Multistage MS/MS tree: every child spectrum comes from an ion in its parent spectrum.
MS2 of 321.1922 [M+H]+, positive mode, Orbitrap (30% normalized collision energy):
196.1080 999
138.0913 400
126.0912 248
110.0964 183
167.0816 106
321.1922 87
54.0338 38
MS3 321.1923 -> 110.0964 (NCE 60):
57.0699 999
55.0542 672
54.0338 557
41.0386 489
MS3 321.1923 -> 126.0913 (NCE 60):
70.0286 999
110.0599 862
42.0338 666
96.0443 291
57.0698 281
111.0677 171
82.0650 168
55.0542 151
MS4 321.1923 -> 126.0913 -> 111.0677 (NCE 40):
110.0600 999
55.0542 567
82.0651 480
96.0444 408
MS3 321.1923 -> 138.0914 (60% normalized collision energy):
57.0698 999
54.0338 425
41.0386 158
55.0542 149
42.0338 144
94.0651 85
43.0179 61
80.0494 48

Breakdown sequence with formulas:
C16H25N4O3+ -(C9H13N3O3)-> C7H12N+
C16H25N4O3+ -(C9H13N3O2)-> C7H12NO+ -(CH3)-> C6H9NO+
C16H25N4O3+ -(C8H13N3O2)-> C8H12NO+
Q: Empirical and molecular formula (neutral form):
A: C16H24N4O3
Q: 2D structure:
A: CCN1C(=O)C2CN(Cc3nc(C(C)(C)C)co3)CCN2C1=O
